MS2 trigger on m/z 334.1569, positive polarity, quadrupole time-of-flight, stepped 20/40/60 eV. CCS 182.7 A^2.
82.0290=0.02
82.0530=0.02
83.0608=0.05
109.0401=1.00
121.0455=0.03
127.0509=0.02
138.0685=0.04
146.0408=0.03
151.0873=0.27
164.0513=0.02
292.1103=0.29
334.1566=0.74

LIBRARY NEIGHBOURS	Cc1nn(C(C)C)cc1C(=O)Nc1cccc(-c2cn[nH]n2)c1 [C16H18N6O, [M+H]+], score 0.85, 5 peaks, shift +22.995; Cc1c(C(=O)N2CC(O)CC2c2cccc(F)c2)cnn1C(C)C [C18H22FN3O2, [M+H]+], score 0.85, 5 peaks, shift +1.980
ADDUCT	[M+H]+
FORMULA	C17H20FN3O3
SMILES	Cc1nn(C(C)C)cc1C(=O)NCC(C(=O)O)c1ccc(F)cc1
